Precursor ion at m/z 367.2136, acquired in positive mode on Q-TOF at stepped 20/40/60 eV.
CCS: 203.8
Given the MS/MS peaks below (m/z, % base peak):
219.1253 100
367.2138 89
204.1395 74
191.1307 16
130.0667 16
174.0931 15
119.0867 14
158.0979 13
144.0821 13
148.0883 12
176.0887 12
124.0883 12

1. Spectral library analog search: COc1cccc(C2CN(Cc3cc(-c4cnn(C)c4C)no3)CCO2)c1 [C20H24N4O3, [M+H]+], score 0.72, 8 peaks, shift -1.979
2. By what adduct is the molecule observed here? [M+H]+
3. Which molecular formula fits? C21H26N4O2
4. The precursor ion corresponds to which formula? C21H27N4O2+
5. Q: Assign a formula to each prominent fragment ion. 219.1253 C11H15N4O+; 204.1395 C13H18NO+; 191.1307 C10H15N4+; 174.0931 C11H12NO+; 130.0667 C9H8N+
6. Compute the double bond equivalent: 11
7. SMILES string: CCc1ccc(C2CN(Cc3cc(-c4cnn(C)c4C)no3)CCO2)cc1
8. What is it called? 4-{[3-(1,5-dimethyl-1H-pyrazol-4-yl)-1,2-oxazol-5-yl]methyl}-2-(4-ethylphenyl)morpholine
